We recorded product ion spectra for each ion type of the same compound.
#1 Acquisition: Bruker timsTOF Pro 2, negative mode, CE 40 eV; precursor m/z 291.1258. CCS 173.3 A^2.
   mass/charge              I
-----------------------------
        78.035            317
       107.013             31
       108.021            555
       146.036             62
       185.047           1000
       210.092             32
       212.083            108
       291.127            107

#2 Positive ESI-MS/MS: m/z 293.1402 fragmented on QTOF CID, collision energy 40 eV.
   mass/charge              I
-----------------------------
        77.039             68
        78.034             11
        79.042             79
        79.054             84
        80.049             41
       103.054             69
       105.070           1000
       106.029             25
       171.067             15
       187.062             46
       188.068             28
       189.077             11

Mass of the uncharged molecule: 292.1331 from 291.1258 as [M-H]-; 292.1329 from 293.1402 as [M+H]+.
Formula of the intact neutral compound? C17H16N4O
Which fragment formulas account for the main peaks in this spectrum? from the [M-H]- precursor, 212.083 C12H10N3O-; 185.047 C9H5N4O-; 108.021 C4H2N3O-; 107.013 C4HN3O-; 78.035 C5H4N-
Compound: N-{1-[(4-methylphenyl)methyl]-1H-pyrazol-5-yl}pyridine-3-carboxamide
Identify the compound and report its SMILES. Cc1ccc(Cn2nccc2NC(=O)c2cccnc2)cc1
